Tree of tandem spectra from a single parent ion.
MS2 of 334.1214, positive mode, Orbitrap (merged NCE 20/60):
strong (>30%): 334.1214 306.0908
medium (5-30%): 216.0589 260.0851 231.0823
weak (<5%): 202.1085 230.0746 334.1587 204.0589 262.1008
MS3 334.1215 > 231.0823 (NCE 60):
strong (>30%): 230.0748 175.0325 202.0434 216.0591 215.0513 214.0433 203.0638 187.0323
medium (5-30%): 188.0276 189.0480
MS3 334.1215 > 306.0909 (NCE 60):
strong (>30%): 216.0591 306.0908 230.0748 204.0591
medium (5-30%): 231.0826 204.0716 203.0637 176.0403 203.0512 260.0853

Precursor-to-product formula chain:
C16H20N3O3S+ -(C4H7O3)-> C12H13N3S+
C16H20N3O3S+ -(C2H4)-> C14H16N3O3S+
Adduct: [M+H]+
Formula: C16H19N3O3S
Smiles: CCOC(=O)C1CCc2sc3ncnc(N4CCOCC4)c3c21
